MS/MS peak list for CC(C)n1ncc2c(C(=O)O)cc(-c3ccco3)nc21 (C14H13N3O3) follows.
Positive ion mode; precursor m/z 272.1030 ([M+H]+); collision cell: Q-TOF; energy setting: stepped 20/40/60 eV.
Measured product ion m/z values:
**30-100%** 230.0567
**5-30%** 104.0497	129.0447	130.0585	131.0608	156.0554	157.0640	201.0535	202.0615	272.1036
**0-5%** 77.0386	91.0543	103.0419	103.0544	117.0577	119.0514	129.0579	146.0616	184.0512
